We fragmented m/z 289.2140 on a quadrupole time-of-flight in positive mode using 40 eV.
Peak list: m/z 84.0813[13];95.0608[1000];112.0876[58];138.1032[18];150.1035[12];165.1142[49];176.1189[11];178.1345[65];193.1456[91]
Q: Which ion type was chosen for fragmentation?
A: [M+H]+
Q: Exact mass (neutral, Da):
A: 288.2062
Q: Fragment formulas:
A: 193.1456 C10H17N4+, 178.1345 C10H16N3+, 165.1142 C8H13N4+, 112.0876 C5H10N3+, 95.0608 C5H7N2+
Q: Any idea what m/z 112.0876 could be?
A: C5H10N3+
Q: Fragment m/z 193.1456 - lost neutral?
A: C5H8N2
Q: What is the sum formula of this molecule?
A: C15H24N6
Q: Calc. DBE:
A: 7
Q: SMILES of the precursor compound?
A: CC(C)c1nc(C2CCCCN2Cc2ccnn2C)n[nH]1
